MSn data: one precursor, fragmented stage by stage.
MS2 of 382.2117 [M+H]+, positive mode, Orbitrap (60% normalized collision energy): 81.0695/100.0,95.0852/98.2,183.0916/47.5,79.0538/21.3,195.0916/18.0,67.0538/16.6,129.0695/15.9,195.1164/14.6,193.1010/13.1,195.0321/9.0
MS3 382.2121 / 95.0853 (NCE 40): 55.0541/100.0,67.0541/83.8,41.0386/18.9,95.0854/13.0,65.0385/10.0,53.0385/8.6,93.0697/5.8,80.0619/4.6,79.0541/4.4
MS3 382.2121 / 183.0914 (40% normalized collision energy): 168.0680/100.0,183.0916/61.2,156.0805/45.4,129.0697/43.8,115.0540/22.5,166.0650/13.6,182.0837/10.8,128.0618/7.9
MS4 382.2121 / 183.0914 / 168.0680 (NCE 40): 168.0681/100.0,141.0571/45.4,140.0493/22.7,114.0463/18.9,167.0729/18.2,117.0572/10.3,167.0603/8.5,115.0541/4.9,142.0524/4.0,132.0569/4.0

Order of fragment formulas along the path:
C22H28N3O3+, minus C15H17N3O3 gives C7H11+
C22H28N3O3+, minus C10H17NO3 gives C12H11N2+, minus CH3 gives C11H8N2+
Question: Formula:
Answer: C22H27N3O3
Question: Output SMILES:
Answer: COC(=O)CC1CCC(c2ccc(-c3nc(C(N)=O)c(C)nc3C)cc2)CC1
